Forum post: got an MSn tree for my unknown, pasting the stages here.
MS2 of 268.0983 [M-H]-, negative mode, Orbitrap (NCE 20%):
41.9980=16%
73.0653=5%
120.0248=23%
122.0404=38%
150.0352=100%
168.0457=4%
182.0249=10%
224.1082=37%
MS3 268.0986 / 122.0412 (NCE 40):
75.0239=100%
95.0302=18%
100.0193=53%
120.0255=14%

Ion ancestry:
C13H15FNO4-, minus C6H10O4 gives C7H5FN-
What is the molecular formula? C13H16FNO4. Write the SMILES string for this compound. O=C(O)C(NC(=O)OC(C)(C)C)c1cccc(F)c1.
